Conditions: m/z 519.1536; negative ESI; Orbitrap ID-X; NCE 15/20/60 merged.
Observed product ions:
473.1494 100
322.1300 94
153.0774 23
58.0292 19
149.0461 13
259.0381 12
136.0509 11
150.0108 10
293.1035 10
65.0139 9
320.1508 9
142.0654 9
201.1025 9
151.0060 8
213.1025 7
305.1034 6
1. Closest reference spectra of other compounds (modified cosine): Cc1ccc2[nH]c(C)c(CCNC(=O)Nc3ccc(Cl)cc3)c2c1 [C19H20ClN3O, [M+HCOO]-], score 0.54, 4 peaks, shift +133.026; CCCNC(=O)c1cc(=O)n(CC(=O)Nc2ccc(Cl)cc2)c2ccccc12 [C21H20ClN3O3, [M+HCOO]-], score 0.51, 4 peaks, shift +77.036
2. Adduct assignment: [M+HCOO]-
3. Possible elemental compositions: C24H33Cl2FO2S (-1.8 ppm), C25H23ClN6O2 (-3.6 ppm), C13H22F4N10O3S (+4.4 ppm); 168 CHNOPSFCl formulas within 5 ppm
4. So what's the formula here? C25H23ClN6O2
5. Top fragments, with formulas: 473.1494 C25H22ClN6O2-; 322.1300 C17H16N5O2-; 293.1035 C16H13N4O2-; 213.1025 C13H13N2O-; 201.1025 C12H13N2O-; 149.0461 C6H5N4O-; 142.0654 C10H8N-; 58.0292 C2H4NO-
6. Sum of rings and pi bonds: 17
7. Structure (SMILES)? O=C(CCCc1nnc2c(=O)n(-c3ccc(Cl)cc3)ccn12)NCCc1c[nH]c2ccccc12
8. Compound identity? 4-[7-(4-CHLOROPHENYL)-8-OXO-7H,8H-[1,2,4]TRIAZOLO[4,3-A]PYRAZIN-3-YL]-N-[2-(1H-INDOL-3-YL)ETHYL]BUTANAMIDE
